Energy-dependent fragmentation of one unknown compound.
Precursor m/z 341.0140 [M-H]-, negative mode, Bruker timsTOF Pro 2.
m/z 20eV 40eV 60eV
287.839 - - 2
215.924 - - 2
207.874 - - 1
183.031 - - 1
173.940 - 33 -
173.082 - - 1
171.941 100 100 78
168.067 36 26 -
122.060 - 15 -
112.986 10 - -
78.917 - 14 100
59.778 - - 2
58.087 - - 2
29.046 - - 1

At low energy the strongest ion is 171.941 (C5H3BrNO-), but at high energy 78.917 (Br-) outgrows it.
fragments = 171.941 C5H3BrNO-; 168.067 C8H10NO3-; 122.060 C7H8NO-; 78.917 Br-
formula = C13H15BrN2O4
smiles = O=C(O)C1CCCN1C(=O)CCn1cc(Br)ccc1=O
